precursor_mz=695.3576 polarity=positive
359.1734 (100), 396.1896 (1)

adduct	[2M+Na]+
formula	C21H24N2O2
fragments	359.1734 C21H24N2NaO2+
instrument	Bruker timsTOF Pro 2
collision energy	stepped 20/40/60 eV
ccs	266.8
